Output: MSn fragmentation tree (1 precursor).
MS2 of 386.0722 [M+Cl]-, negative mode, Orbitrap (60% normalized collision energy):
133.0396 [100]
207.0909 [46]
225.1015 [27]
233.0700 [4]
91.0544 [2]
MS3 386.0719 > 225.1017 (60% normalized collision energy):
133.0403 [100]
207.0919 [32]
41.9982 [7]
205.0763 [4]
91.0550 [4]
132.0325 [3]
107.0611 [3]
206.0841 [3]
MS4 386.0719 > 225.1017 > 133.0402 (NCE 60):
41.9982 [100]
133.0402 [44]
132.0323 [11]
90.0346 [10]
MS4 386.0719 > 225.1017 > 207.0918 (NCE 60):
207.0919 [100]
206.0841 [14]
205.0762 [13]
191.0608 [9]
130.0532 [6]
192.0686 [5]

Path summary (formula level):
C19H17ClN3O2S- -(C5H4ClNOS)-> C14H13N2O- -(C7H8)-> C7H5N2O-
C19H17ClN3O2S- -(C5H4ClNOS)-> C14H13N2O- -(H2O)-> C14H11N2-
FORMULA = C19H17N3O2S
SMILES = Cc1ccccc1C(=O)Nc1ccccc1NC(=O)Nc1cccs1
